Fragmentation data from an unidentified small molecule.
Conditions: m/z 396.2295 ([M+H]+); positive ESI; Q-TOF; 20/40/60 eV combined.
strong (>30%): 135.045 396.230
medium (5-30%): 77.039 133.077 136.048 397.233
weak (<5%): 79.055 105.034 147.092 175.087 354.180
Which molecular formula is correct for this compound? C23H29N3O3
Inferred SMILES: CCN(Cc1ccc2c(c1)OCO2)C(=O)C1C2CCC1(c1ccnn1C(C)C)C2
